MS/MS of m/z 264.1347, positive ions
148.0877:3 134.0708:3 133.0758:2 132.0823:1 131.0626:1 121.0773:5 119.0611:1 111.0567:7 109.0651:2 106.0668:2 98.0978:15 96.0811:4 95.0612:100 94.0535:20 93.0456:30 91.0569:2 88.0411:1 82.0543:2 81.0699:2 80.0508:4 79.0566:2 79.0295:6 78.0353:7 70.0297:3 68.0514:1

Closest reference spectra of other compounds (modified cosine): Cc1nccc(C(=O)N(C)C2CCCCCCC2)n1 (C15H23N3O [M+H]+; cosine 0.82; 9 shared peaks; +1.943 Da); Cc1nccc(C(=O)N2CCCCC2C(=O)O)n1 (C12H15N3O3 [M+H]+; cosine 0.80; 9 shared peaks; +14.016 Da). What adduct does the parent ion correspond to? [M+H]+. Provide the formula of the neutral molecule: C13H17N3O3. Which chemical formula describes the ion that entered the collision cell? C13H18N3O3+. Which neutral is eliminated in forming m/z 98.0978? C7H6N2O3. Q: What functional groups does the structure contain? carboxylic acid; amide; pyrimidine. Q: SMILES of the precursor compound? Cc1nccc(C(=O)N2CCCCCC2C(=O)O)n1. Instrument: Bruker timsTOF Pro 2. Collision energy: 60 eV. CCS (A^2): 163.6.
